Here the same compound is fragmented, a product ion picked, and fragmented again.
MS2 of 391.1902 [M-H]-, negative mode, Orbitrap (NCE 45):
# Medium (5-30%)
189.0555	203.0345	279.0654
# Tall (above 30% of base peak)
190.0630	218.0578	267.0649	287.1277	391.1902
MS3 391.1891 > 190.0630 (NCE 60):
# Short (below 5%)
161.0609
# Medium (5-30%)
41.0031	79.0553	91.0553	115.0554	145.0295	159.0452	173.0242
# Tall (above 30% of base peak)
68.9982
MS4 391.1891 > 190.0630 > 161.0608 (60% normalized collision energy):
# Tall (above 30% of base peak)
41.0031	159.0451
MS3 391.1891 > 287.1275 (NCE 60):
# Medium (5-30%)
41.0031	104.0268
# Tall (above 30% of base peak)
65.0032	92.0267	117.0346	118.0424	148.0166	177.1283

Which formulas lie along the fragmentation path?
C25H27O4- -(C14H17O)-> C11H10O3- -(CHO)-> C10H9O2-
C25H27O4- -(C8H8)-> C17H19O4-
FORMULA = C25H28O4
SMILES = CC(C)=CCCC(C)=CCc1c(O)cc(O)c2c1OC(c1ccccc1)CC2=O
NAME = 8-[(2E)-3,7-dimethylocta-2,6-dienyl]-5,7-dihydroxy-2-phenyl-2,3-dihydrochromen-4-one
